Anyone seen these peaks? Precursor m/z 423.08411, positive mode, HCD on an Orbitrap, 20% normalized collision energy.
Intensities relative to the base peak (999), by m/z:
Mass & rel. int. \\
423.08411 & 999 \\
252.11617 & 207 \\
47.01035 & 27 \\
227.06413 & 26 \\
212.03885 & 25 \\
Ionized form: [M+H]+. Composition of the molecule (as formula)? C18H23BrN4OS. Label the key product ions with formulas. 252.11617 C12H18N3OS+. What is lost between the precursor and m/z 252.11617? C6H6BrN. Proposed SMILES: CCn1c(SCC(=O)Nc2ccc(Br)cc2)nnc1C1CCCCC1.
